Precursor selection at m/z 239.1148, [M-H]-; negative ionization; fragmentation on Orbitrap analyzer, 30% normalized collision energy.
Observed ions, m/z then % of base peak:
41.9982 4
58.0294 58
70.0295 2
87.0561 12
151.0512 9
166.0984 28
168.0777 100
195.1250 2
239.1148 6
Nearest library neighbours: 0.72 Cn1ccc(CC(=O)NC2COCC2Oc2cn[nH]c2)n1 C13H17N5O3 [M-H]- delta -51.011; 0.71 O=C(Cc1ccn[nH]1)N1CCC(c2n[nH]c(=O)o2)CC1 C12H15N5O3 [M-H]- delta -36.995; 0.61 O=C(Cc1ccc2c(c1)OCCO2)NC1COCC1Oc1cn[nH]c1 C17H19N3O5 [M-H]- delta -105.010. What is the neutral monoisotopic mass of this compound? 240.1222. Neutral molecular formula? C10H16N4O3. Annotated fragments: 168.0777 C7H10N3O2-; 166.0984 C8H12N3O-; 58.0294 C2H4NO-. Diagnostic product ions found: 41.9982 = cyanate. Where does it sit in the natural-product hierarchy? Amino acids and Peptides / Small peptides / Dipeptides. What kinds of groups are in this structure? carboxylic acid; amide; primary amine; imidazole. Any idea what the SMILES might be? C(=O)(CCN)NC(Cc1cncn1C)C(=O)O. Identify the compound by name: Anserine.
